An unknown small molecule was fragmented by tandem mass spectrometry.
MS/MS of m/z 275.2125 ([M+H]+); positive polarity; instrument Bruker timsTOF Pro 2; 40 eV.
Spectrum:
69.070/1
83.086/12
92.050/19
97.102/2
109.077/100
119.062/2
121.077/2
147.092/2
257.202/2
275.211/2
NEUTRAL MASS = 274.2045
PRECURSOR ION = C17H27N2O+
FRAGMENTS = 109.077 C6H9N2+, 92.050 C6H6N+, 83.086 C6H11+
FORMULA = C17H26N2O
RDBE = 6
GROUPS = amide; pyridine
SMILES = Cc1cccnc1NC(=O)C1CCC(C(C)(C)C)CC1
